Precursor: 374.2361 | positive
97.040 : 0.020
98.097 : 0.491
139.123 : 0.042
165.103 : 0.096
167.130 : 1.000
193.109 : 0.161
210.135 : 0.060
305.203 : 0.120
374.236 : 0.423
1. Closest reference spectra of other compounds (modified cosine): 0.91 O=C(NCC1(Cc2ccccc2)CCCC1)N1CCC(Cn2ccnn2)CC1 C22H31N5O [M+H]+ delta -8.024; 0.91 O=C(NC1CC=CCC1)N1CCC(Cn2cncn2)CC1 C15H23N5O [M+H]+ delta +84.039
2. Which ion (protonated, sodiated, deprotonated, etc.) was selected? [M+H]+
3. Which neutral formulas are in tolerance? C20H28FN5O (+2.8 ppm), C15H34F2N3O3P (-4.7 ppm), C17H32FN5OS (-6.3 ppm), C13H33FN5O4P (+9.1 ppm), C14H33F2N5O2S (-9.3 ppm); 32 CHNOPSFCl formulas within 10 ppm
4. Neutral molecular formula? C20H28FN5O
5. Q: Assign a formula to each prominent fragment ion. 193.109 C9H13N4O+; 167.130 C8H15N4+; 98.097 C6H12N+
6. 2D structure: n1ccn(CC2CCN(C(=O)NC(Cc3ccc(F)cc3)C(C)C)CC2)n1
7. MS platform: Bruker timsTOF Pro 2
8. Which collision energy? 20 eV
9. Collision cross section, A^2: 182.3
